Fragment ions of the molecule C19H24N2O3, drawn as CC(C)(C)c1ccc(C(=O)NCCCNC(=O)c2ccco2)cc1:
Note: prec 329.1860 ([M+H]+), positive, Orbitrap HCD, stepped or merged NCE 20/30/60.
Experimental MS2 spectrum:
strong (>30%): 161.0959 [C11H13O+] 329.1862 [C19H25N2O3+]
medium (5-30%): 91.0539 105.0696 146.0724 [C10H10O+] 151.0864 [C8H11N2O+] 152.0704 [C8H10NO2+] 218.1541 [C14H20NO+]
weak (<5%): 95.0125 [C5H3O2+] 118.0774 [C9H10+] 124.0390 [C6H6NO2+]
